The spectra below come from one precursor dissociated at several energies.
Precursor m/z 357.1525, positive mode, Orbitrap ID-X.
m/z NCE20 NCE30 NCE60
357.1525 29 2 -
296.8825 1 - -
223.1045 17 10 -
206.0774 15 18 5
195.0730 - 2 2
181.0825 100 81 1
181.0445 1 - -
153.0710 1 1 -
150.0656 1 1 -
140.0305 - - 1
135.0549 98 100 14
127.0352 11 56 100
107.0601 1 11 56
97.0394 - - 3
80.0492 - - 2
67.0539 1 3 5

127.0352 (C7H5F2+) becomes the base peak at high energy, while 181.0825 (C11H11F2+) holds that role at low energy.
Q: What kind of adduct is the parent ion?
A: [M+H]+
Q: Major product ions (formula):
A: 223.1045 C12H13F2N2+, 181.0825 C11H11F2+, 135.0549 C7H7N2O+, 127.0352 C7H5F2+, 107.0601 C6H7N2+
Q: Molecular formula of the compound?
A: C19H18F2N4O
Q: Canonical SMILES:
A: n1oc(CCc2cnccn2)nc1C1(c2ccc(F)cc2F)CCCC1
